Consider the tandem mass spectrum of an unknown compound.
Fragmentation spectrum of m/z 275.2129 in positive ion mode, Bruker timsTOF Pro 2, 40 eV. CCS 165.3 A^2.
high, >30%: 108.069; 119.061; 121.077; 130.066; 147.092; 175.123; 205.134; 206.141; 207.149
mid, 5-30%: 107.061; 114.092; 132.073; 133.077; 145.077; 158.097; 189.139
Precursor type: [M+H]+. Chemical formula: C17H26N2O. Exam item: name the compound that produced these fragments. (1-{2-[(3-methylbut-2-en-1-yl)amino]phenyl}piperidin-4-yl)methanol. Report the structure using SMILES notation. c1cccc(NCC=C(C)C)c1N1CCC(CO)CC1.
